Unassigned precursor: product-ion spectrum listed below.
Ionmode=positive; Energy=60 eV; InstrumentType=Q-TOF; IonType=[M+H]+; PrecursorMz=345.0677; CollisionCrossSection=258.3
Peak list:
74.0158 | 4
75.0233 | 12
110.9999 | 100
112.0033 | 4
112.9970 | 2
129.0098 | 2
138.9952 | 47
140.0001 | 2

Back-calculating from [M+H]+, 345.0677 - 1.0073 yields a neutral mass of 344.0604 Da.
Taking C14H17ClN2O4S from the 124 candidates at 10 ppm (+1.9 ppm error, RDBE 7).
Assign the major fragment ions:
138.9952 C7H4ClO+, loss of C7H14N2O3S
110.9999 C6H4Cl+, loss of C8H14N2O4S
75.0233 C6H3+, loss of C8H15ClN2O4S
74.0158 C6H2+, loss of C8H16ClN2O4S
Fragment-to-structure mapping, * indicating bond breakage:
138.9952 *C(=O)c1ccc(Cl)cc1
110.9999 *c1ccc(Cl)cc1
75.0233 *c1ccc(*)cc1
74.0158 *c1ccc(*)cc1
Formula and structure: C14H17ClN2O4S; O=C(c1ccc(Cl)cc1)N1CCN(S(=O)(=O)C2COC2)CC1
